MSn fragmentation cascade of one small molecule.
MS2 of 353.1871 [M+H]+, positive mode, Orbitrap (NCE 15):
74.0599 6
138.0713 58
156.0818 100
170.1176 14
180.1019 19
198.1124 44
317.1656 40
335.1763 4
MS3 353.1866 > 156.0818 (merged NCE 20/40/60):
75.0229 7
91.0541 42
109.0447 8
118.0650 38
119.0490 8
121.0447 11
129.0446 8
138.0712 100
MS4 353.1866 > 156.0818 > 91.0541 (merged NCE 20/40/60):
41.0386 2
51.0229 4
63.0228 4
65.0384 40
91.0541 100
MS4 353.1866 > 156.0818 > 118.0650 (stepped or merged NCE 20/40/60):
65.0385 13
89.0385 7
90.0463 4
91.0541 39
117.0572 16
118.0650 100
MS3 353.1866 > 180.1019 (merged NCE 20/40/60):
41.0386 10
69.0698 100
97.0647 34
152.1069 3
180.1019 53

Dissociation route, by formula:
C18H26FN2O4+ -(C10H15NO3)-> C8H11FNO+ -(CH4FNO)-> C7H7+
C18H26FN2O4+ -(C10H15NO3)-> C8H11FNO+ -(FH3O)-> C8H8N+
C18H26FN2O4+ -(C8H12FNO2)-> C10H14NO2+
- What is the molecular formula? C18H25FN2O4
- Give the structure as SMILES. CC(O)C(NC(=O)C1CCCC1)C(=O)NCC(O)c1ccccc1F
